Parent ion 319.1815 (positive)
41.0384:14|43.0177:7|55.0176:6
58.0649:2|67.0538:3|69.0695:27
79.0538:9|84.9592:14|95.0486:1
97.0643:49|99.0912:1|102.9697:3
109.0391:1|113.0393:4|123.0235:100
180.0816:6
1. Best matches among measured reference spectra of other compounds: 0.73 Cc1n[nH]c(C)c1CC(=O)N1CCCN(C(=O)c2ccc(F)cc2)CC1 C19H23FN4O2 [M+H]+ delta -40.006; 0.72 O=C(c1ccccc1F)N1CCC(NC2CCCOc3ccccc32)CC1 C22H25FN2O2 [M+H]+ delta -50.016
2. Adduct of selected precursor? [M+H]+
3. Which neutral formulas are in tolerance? C18H23FN2O2 (-0.4 ppm), C15H27ClF4 (+1.5 ppm), C13H23F5N2O (+3.7 ppm), C15H24F2N2O3 (-4.0 ppm); 14 CHNOPSFCl formulas within 5 ppm
4. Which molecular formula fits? C18H23FN2O2
5. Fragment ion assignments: 123.0235 C7H4FO+; 97.0643 C6H9O+; 79.0538 C6H7+; 69.0695 C5H9+; 41.0384 C3H5+
6. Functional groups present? amide; benzene ring; aryl fluoride
7. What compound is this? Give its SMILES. CC1(C)CC1C(=O)N1CCCN(C(=O)c2ccc(F)cc2)CC1
8. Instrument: Orbitrap ID-X
9. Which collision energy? NCE 60
